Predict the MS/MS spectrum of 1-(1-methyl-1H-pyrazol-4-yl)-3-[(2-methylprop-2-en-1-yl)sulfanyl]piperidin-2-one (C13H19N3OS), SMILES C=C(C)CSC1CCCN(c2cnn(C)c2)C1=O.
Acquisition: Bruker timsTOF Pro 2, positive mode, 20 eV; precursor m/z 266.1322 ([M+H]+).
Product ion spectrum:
# Peak m/z	RelativeIntensity	Ion
210.071	1.00	C9H12N3OS+
266.133	0.19	C13H20N3OS+
182.076	0.15	C8H12N3S+
179.106	0.09	C9H13N3O+
178.098	0.02	C9H12N3O+
150.104	0.02	C8H12N3+
